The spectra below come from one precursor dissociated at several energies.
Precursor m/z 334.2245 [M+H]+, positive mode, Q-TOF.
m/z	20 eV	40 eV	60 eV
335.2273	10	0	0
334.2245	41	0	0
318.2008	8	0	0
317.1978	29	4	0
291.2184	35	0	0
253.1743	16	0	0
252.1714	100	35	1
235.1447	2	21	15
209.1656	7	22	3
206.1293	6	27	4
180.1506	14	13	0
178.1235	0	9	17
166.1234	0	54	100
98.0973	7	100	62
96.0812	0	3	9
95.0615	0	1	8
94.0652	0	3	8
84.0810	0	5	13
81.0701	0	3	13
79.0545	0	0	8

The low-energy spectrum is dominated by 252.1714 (C13H22N3O2+), the high-energy spectrum by 166.1234 (C10H16NO+).
fragments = 317.1978 C17H25N4O2+; 291.2184 C16H27N4O+; 252.1714 C13H22N3O2+; 235.1447 C13H19N2O2+; 209.1656 C12H21N2O+; 206.1293 C11H16N3O+; 180.1506 C10H18N3+; 178.1235 C11H16NO+
formula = C17H27N5O2
name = 3-{2-[(4-methyl-1H-pyrazol-1-yl)methyl]piperidine-1-carbonyl}piperidine-1-carboxamide
smiles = Cc1cnn(CC2CCCCN2C(=O)C2CCCN(C(N)=O)C2)c1
